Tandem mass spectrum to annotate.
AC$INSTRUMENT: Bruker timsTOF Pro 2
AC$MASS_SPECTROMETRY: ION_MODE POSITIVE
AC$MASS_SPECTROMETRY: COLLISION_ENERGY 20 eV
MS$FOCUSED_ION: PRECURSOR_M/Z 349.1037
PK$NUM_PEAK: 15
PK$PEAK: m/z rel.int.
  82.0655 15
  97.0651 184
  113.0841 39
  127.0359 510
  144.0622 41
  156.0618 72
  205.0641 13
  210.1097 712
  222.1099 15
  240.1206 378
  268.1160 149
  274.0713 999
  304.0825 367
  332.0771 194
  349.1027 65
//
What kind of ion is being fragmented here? [M+H]+
Molecular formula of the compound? C14H18F2N2O4S
Give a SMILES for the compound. NC(=O)C1(CNS(=O)(=O)Cc2c(F)cccc2F)CCOCC1
Molecule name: 4-{[(2,6-difluorophenyl)methanesulfonamido]methyl}oxane-4-carboxamide
